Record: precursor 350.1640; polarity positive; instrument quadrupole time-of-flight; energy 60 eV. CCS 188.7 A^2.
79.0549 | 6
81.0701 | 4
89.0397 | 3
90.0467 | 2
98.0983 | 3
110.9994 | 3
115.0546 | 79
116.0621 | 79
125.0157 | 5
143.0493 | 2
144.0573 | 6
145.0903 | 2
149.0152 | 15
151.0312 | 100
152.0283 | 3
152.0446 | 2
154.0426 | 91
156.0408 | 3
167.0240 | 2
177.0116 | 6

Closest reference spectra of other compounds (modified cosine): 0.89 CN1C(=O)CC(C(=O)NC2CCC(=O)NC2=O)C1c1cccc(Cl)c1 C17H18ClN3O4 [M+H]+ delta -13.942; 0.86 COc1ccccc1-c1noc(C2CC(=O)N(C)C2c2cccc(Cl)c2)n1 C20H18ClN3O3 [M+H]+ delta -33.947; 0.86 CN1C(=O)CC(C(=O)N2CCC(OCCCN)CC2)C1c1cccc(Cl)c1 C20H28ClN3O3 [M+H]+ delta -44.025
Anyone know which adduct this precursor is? [M+H]+
Elemental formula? C18H24ClN3O2
Write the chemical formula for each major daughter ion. 177.0116 C10H6ClO+; 154.0426 C8H9ClN+; 151.0312 C9H8Cl+; 149.0152 C9H6Cl+; 125.0157 C7H6Cl+; 116.0621 C9H8+; 115.0546 C9H7+; 79.0549 C6H7+
Any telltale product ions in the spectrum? 125.0157 = chlorobenzyl
Index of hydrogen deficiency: 8
Structure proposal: CN1C(=O)CC(C(=O)NC2CCCC2CN)C1c1cccc(Cl)c1
What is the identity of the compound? N-[2-(aminomethyl)cyclopentyl]-2-(3-chlorophenyl)-1-methyl-5-oxopyrrolidine-3-carboxamide
